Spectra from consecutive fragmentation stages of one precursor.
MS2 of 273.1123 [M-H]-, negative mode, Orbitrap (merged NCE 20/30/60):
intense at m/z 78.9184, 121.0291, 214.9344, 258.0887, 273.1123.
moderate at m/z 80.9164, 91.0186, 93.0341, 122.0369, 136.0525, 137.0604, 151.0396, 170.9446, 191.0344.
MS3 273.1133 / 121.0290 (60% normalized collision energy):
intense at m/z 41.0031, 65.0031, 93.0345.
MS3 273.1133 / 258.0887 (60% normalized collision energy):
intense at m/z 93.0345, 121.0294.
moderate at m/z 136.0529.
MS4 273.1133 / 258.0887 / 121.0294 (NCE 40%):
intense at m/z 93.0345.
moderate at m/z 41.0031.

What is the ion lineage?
C16H17O4-, minus C9H12O2 gives C7H5O2-
C16H17O4-, minus CH3 gives C15H14O4-, minus C8H9O2 gives C7H5O2-
Question: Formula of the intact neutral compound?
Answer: C16H18O4
Question: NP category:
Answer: Shikimates and Phenylpropanoids / Stilbenoids
Question: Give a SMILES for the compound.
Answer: COc1cc(O)cc(CCc2ccc(OC)c(O)c2)c1
Question: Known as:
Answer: Gigantol
Question: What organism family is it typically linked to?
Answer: Orchidaceae
